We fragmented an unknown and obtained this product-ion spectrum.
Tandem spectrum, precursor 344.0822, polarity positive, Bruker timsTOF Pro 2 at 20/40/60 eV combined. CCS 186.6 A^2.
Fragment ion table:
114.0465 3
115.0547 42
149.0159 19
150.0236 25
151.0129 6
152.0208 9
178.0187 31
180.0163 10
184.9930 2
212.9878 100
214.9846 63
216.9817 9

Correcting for [M+H]+, the parent compound comes out at 344.0822 - 1.0073 = 343.0749 Da.
92 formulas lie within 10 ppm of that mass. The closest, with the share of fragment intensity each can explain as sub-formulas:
C16H19Cl2NO3 +2.1 ppm, 70%
C15H19ClNO4P +2.6 ppm, 69%
C15H13N5O3S +3.0 ppm, 63%
Fragment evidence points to C16H19Cl2NO3; deviation +2.1 ppm, 7 rings plus double bonds.
Candidate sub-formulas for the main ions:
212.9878 C10H7Cl2O+, loss of C6H13NO2
150.0236 C9H7Cl+, loss of C7H13ClNO3
149.0159 C9H6Cl+, loss of C7H14ClNO3
Matched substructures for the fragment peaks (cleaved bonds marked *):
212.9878 *CC1=Cc2cc(Cl)cc(Cl)c2OC1
Conclusion: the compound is OC1(CNCC2=Cc3cc(Cl)cc(Cl)c3OC2)CCOCC1, formula C16H19Cl2NO3.
